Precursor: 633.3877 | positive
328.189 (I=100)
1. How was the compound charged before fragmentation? [2M+Na]+
2. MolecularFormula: C18H27NO3
3. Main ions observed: 328.189 C18H27NNaO3+
4. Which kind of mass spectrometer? Bruker timsTOF Pro 2
5. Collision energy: stepped 20/40/60 eV
6. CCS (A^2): 255.5
